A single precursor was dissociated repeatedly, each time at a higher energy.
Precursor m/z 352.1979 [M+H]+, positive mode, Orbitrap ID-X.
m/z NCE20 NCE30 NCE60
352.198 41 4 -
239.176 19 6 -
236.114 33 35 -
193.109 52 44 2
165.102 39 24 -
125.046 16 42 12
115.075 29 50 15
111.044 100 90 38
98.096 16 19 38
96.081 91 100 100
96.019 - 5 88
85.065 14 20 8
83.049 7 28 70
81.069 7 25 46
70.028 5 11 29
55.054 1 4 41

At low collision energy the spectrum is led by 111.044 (C6H7O2+); at high energy, 96.081 (C6H10N+) takes over.
Fragment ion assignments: 239.176 C13H23N2O2+, 236.114 C10H14N5O2+, 193.109 C9H13N4O+, 165.102 C9H13N2O+, 125.046 C4H5N4O+, 115.075 C6H11O2+, 111.044 C6H7O2+, 98.096 C6H12N+
Formula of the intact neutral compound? C16H25N5O4
Assigned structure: COC1(C(=O)NC2CCN(C(=O)c3cn[nH]n3)C(C)C2)CCCOC1
